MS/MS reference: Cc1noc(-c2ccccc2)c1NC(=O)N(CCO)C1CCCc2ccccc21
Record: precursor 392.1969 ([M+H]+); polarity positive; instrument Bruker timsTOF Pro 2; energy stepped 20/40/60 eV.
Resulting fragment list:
strong (>30%): 131.087 [C10H11+] 262.119 [C13H16N3O3+]
medium (5-30%): 134.061 91.055 [C7H7+] 175.088 [C10H11N2O+] 106.066 130.067 [C9H8N+] 105.034 392.197 [C23H26N3O3+]
weak (<5%): 129.071 [C10H9+] 116.063 [C9H8+] 147.093 [C9H11N2+] 158.061 [C10H8NO+]
Collision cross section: 190.4
